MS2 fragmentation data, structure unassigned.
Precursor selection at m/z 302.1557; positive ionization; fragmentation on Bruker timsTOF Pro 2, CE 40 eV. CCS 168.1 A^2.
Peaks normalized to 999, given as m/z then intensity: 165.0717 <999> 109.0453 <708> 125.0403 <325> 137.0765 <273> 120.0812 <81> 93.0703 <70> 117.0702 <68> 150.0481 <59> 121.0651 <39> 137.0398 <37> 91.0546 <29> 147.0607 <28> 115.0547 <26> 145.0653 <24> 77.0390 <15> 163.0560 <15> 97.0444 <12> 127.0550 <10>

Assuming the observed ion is [M+H]+, M is 302.1557 - 1.0073 = 301.1484 Da.
Taking C18H20FNO2 from the 25 candidates at 10 ppm (+2.0 ppm error, RDBE 9).
Product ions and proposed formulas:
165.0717 C10H10FO+, loss of C8H11NO
137.0765 C9H10F+, loss of C9H11NO2
125.0403 C7H6FO+, loss of C11H15NO
120.0812 C8H10N+, loss of C10H11FO2
117.0702 C9H9+, loss of C9H12FNO2
109.0453 C7H6F+, loss of C11H15NO2; fluorobenzyl
93.0703 C7H9+, loss of C11H12FNO2
Explained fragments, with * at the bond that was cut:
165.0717 *C1CCCOc2cc(F)ccc21
125.0403 *COc1cc(F)ccc1*
120.0812 *Cc1ccccc1CN*
Pretty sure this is C1CCC(NCc2ccccc2CO)c2ccc(F)cc2O1 - formula checks out as C18H20FNO2.
